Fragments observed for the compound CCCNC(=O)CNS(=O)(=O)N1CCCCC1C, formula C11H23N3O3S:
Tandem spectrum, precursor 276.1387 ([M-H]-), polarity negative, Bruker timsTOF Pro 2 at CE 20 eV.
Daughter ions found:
(64.9710,4) HO2S-;(91.9816,6) CH2NO2S-;(120.0127,2) C3H6NO2S-;(122.0285,5) C3H8NO2S-;(149.0388,2) C4H9N2O2S-;(177.0341,100) C5H9N2O3S-;(276.1385,41) C11H22N3O3S-
Collision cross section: 167.9
